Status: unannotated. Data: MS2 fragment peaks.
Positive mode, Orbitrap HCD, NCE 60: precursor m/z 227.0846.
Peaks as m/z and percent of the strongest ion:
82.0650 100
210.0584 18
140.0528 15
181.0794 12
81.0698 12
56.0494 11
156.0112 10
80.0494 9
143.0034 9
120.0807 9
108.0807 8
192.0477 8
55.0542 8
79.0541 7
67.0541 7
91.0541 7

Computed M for [M+H]+: 227.0846 - 1.0073 = 226.0773
How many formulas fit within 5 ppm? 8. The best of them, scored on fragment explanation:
C10H14N2O2S -1.2 ppm, 100%
C8H8F2N6 -2.3 ppm, 83%
C7H12F2N2O4 +3.6 ppm, 55%
Alternative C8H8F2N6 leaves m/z 140.0528 unexplained; C10H14N2O2S annotates it as C7H10NS+.
Of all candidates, C10H14N2O2S explains the product ions best (-1.2 ppm, RDBE 5).
The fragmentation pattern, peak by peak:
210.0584 C10H12NO2S+, loss of ammonia (H3N)
181.0794 C9H13N2S+, loss of formic acid (or H2O + CO) (CH2O2)
140.0528 C7H10NS+, loss of C3H5NO2
82.0650 C5H8N+, loss of C5H7NO2S
81.0698 C6H9+, loss of C4H6N2O2S
Structural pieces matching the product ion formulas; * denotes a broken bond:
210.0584 *CCC(CC*)Cc1nc(C(=O)O)cs1
181.0794 *c1csc(CC2CCNCC2)n1
82.0650 *C1CCNCC1
Everything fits O=C(O)c1csc(CC2CCNCC2)n1, a C10H14N2O2S molecule.
